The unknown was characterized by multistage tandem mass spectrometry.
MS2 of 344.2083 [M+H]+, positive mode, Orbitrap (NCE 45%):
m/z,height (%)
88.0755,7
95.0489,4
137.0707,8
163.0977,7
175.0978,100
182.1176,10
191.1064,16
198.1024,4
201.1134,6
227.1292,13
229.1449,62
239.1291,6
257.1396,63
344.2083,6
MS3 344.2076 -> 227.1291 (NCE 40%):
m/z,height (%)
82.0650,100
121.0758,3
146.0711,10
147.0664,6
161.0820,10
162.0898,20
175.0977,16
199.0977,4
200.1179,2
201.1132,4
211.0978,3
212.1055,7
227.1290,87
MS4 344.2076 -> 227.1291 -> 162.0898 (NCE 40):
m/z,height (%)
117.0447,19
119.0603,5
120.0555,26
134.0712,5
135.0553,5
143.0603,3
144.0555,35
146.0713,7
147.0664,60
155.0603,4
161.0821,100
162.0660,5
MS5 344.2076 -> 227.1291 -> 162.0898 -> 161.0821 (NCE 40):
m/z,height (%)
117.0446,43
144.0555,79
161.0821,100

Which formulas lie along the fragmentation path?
C18H26N5O2+ -(C5H11NO2)-> C13H15N4+ -(C5H5)-> C8H10N4+ -(H)-> C8H9N4+
1. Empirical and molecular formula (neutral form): C18H25N5O2
2. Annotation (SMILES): C1CC(C(=O)N2CCOCC2)CCN1c1ncnc2[nH]cc(CC)c12
